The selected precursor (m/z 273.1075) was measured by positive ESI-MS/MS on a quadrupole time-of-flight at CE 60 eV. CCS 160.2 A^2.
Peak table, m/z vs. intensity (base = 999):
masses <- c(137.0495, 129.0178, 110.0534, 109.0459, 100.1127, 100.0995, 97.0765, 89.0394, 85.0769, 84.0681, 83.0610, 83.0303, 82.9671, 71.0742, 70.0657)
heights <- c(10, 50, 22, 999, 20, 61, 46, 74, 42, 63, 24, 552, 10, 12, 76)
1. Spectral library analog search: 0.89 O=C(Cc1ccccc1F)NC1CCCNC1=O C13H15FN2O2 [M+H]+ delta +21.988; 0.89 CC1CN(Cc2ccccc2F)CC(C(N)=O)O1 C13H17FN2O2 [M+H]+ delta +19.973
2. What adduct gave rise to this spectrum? [M+H]+
3. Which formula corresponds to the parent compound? C12H17FN2O2S
4. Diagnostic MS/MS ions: 109.0459 = fluorobenzyl
5. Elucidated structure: Cc1cc(S(=O)(=O)N2CCN(C)CC2)ccc1F
